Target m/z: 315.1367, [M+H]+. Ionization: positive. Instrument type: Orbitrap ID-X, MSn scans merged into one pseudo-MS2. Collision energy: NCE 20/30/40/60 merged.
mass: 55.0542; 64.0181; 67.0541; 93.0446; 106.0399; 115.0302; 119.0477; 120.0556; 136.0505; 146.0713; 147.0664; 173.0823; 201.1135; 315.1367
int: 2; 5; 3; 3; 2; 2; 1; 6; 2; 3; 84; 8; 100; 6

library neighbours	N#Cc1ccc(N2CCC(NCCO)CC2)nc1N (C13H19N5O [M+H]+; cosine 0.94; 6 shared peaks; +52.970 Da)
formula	C15H15FN6O
precursor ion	C15H16FN6O+
fragments	201.1135 C11H13N4+, 173.0823 C9H9N4+, 147.0664 C7H7N4+, 120.0556 C6H6N3+, 64.0181 C4H2N+
smiles	C1(Oc2ncc(F)cn2)CCN(c2nccn3nccc23)CC1
